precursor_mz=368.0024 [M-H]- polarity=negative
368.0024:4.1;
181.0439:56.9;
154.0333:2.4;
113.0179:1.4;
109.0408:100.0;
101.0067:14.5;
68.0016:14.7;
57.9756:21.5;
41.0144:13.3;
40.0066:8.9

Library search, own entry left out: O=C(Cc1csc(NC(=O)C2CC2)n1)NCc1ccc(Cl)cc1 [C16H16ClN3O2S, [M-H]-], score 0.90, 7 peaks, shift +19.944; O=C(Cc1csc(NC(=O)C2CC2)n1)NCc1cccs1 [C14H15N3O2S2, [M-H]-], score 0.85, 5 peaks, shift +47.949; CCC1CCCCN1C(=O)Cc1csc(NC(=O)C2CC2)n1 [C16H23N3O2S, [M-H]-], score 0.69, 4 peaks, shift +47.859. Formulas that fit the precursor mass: C15H13Cl2N3O2S (-2.4 ppm), C18H5F2NO6 (+3.2 ppm), C11H13FNO8PS (+3.6 ppm), C11H9Cl2N9S (+4.9 ppm); 80 CHNOPSFCl formulas within 5 ppm. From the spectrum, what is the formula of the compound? C15H13Cl2N3O2S. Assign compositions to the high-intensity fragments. 181.0439 C8H9N2OS-. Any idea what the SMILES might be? O=C(Cc1csc(NC(=O)C2CC2)n1)Nc1ccc(Cl)c(Cl)c1. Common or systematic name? N-(4-{[(3,4-dichlorophenyl)carbamoyl]methyl}-1,3-thiazol-2-yl)cyclopropanecarboxamide. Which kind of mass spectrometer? Orbitrap ID-X, MSn scans merged into one pseudo-MS2. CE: NCE 20/30/40/60 merged.
